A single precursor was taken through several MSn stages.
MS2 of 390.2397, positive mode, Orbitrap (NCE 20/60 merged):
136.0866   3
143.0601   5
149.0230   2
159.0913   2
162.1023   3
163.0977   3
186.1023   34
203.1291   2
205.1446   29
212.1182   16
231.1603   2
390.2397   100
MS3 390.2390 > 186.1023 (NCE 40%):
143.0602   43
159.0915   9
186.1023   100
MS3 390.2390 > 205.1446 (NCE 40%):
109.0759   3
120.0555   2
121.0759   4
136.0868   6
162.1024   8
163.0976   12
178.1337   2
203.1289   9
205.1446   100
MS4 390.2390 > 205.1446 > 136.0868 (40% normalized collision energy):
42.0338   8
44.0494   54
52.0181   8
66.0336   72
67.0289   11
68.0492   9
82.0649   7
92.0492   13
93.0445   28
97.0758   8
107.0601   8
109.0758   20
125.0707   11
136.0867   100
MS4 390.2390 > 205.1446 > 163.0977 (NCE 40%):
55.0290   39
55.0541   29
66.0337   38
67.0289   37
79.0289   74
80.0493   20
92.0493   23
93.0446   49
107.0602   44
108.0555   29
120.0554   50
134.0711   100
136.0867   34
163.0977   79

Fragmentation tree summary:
C22H28N7+ -(C11H16N4)-> C11H12N3+
C22H28N7+ -(C11H11N3)-> C11H17N4+ -(C4H7N)-> C7H10N3+
C22H28N7+ -(C11H11N3)-> C11H17N4+ -(C3H6)-> C8H11N4+
1. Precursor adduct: [M+H]+
2. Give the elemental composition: C22H27N7
3. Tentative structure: Cc1cc(N2CCN(c3nc4ccccc4nc3C)CC2)nc(N2CCCC2)n1
